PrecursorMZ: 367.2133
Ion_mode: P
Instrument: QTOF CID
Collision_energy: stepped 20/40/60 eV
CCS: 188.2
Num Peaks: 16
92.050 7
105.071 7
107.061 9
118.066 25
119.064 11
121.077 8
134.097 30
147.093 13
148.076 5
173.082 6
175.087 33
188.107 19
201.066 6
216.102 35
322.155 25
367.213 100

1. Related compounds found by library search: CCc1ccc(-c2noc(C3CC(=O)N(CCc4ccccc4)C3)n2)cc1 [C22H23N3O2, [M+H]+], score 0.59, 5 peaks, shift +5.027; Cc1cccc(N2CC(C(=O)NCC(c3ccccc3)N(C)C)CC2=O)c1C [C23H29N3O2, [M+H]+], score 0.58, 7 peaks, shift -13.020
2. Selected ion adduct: [M+H]+
3. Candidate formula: C21H26N4O2
4. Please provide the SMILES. Cc1cc(CN(C)C)cc(NC(=O)C2CC(=O)N(C)C2c2cccnc2)c1
